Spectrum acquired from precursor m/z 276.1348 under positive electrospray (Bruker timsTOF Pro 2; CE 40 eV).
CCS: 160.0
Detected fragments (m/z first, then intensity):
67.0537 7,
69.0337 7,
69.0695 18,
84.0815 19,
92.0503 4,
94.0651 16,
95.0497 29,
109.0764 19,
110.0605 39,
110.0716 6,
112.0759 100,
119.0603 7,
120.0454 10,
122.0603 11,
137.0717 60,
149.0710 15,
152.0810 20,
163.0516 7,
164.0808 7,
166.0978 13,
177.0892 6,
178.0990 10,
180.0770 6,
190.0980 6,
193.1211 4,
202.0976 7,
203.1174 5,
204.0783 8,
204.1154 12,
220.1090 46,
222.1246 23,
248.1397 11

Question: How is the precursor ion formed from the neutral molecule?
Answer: [M+H]+
Question: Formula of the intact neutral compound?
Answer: C14H17N3O3
Question: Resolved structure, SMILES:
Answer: N1CC(C)(c2nc(-c3cc(C)oc3C)no2)CCC1=O
Question: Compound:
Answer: 5-[3-(2,5-dimethylfuran-3-yl)-1,2,4-oxadiazol-5-yl]-5-methylpiperidin-2-one
